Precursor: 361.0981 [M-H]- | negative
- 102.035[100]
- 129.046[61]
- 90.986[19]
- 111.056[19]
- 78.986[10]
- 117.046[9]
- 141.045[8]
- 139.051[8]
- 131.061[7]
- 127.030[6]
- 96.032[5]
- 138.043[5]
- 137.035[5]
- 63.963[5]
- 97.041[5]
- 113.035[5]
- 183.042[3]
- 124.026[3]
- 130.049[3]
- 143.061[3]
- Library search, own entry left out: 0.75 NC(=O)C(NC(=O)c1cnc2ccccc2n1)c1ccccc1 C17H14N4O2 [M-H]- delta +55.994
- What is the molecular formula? C16H18N4O4S
- Which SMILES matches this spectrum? CC(NC(=O)c1cnc2ccccc2n1)C(=O)N1CCS(=O)(=O)CC1
- Instrument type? Bruker timsTOF Pro 2
- Collision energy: 60 eV
- Collision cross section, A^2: 182.1
